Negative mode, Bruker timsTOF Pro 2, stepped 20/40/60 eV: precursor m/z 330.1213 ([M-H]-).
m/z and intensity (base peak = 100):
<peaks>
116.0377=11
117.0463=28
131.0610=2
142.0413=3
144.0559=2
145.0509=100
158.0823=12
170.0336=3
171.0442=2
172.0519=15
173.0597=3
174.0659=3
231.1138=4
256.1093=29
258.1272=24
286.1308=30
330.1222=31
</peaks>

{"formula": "C15H17N5O4", "smiles": "O=C(O)CN(C(=O)c1ccc(-n2cnnn2)cc1)C1CCOCC1"}
